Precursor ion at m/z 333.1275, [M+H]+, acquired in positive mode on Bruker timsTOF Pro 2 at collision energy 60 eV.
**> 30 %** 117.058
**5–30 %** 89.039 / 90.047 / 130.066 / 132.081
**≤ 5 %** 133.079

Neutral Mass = 332.1195
Fragments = 132.081 C9H10N+; 130.066 C9H8N+; 117.058 C8H7N+; 90.047 C7H6+; 89.039 C7H5+
Formula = C17H20N2O3S
Rdbe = 9
Name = 3-(methoxymethyl)-N-{[1-(pyridin-2-yl)cyclopropyl]methyl}benzene-1-sulfonamide
Smiles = COCc1cccc(S(=O)(=O)NCC2(c3ccccn3)CC2)c1
